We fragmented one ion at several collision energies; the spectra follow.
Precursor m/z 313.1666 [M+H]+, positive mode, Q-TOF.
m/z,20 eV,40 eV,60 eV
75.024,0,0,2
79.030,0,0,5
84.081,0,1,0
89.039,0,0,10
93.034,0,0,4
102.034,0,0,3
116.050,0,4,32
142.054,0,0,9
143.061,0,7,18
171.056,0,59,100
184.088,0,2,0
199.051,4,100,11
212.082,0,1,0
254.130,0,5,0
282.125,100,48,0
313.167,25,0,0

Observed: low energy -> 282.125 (C16H16N3O2+) base peak; high energy -> 171.056 (C10H7N2O+) base peak.
1. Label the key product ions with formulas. 282.125 C16H16N3O2+, 199.051 C11H7N2O2+, 171.056 C10H7N2O+, 143.061 C9H7N2+, 116.050 C8H6N+
2. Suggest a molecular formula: C17H20N4O2
3. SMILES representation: CNCC1CCCN1C(=O)c1cccc(Oc2cnccn2)c1
